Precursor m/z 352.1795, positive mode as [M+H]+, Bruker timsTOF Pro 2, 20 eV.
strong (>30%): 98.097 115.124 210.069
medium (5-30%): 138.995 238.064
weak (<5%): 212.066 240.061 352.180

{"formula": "C18H26ClN3O2", "smiles": "CC(C)C(NC(=O)c1ccccc1Cl)C(=O)N1CCC(CN)CC1"}
